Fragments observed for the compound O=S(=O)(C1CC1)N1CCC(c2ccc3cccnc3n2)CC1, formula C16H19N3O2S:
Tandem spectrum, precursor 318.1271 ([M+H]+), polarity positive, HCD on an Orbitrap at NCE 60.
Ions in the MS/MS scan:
209.052 <7>, 197.108 <6>, 183.092 <11>, 182.084 <23>, 181.076 <15>, 171.092 <100>, 170.084 <10>, 169.076 <15>, 158.084 <6>, 157.076 <80>, 144.068 <10>, 131.060 <11>
